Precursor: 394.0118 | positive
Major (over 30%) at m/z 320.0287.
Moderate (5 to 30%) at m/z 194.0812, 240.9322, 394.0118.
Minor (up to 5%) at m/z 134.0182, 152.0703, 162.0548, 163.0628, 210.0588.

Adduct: [M+H]+
Neutral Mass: 393.0034
Formula: C17H16BrNO3S
Fragments: 320.0287 C15H15BrNO2+, 240.9322 C9H6BrOS+, 194.0812 C10H12NO3+
Rdbe: 10
Class: Benzenoids > Benzene and substituted derivatives > Methoxybenzenes
Smiles: COc1ccc(N2C(=O)CSC2c2cccc(Br)c2)c(OC)c1
Instrument: Orbitrap ID-X
Collision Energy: NCE 20%
